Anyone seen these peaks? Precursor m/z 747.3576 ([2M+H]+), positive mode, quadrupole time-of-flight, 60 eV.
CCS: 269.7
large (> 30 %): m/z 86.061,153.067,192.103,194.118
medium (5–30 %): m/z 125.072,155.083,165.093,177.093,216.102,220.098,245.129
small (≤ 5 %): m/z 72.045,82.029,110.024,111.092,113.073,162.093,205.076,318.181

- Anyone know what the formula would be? C18H23N5O4
- Note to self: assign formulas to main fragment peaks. 220.098 C12H14NO3+, 194.118 C11H16NO2+, 192.103 C11H14NO2+, 177.093 C11H13O2+, 165.093 C10H13O2+, 86.061 C4H8NO+, 72.045 C3H6NO+
- Which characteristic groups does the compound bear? amide; methoxy; benzene ring
- Report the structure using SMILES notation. c12cc(OC)c(OC)cc1CCN(C(=O)c1cn(CC(=O)N(C)C)nn1)C2
